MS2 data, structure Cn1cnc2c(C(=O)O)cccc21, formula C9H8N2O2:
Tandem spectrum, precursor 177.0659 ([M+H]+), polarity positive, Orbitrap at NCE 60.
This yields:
High, over 30%	90.0336 104.0493 116.0367 131.0602
Mid, 5 to 30%	63.0227 95.0490 149.0708
